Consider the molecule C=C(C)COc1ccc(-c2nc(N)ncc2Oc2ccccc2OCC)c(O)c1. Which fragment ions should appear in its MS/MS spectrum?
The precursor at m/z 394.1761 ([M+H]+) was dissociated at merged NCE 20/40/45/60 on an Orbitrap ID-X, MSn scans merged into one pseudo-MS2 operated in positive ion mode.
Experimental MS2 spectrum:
394.1763 (999), 202.0611 (712), 81.0334 (573), 242.0923 (564), 270.1237 (362), 109.0283 (314), 256.1078 (263), 241.0845 (238)
